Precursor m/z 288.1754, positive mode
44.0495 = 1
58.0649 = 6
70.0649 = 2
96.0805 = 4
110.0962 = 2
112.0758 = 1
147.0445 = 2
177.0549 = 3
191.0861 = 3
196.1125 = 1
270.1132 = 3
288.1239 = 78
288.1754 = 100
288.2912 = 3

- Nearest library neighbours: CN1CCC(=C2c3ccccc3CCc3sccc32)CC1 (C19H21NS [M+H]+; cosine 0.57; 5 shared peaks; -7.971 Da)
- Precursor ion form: [M+H]+
- Calculate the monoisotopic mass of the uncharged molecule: 287.1674
- Candidate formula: C21H21N
- Precursor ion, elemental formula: C21H22N+
- Write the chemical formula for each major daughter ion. 96.0805 C6H10N+, 58.0649 C3H8N+
- Ring/double-bond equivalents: 12
- What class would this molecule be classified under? Benzenoids / Dibenzocycloheptenes
- Best-matching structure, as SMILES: CN1CCC(=C2c3ccccc3C=Cc3ccccc32)CC1
- Known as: Cyproheptadine
- MS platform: Orbitrap ID-X
- Energy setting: NCE 20
